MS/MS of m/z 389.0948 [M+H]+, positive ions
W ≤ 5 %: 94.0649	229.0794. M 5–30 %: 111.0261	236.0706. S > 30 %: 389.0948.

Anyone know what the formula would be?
C22H16N2O3S
Structure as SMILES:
O=C1c2ccccc2C2(O)N(c3ccccc3)C(=S)N(c3ccccc3)C12O
Instrument:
Orbitrap ID-X
Energy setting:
NCE 15%
